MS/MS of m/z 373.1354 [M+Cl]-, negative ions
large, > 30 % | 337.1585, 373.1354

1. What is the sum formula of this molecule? C17H26N2O3S
2. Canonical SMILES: Cc1ccc(C)c(NC(=O)CN(C2CCCCC2)S(C)(=O)=O)c1
3. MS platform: Orbitrap ID-X
4. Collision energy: NCE 15
